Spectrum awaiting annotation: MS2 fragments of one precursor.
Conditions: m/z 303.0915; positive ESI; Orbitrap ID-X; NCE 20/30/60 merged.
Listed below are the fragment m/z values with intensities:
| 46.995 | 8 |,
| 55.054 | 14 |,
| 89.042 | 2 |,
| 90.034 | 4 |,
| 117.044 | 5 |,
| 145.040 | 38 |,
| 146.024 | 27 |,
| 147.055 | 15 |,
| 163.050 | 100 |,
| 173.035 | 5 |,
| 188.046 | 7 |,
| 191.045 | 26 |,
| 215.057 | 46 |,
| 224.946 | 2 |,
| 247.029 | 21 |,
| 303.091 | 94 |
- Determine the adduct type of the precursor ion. [M+H]+
- Exact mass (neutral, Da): 302.0837
- Composition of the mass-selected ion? C14H15N4O2S+
- Determine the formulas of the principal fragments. 247.029 C10H7N4O2S+; 215.057 C10H7N4O2+; 55.054 C4H7+; 46.995 CH3S+
- Formula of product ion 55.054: C4H7+
- What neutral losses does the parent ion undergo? C4H8 (butene) to 247.029
- Elemental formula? C14H14N4O2S
- Ring/double-bond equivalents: 10
- What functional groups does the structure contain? thioether, benzene ring, pyrimidine
- Please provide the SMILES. CCCCSc1nc(=O)c2nc3ccccc3c(=O)n2[nH]1
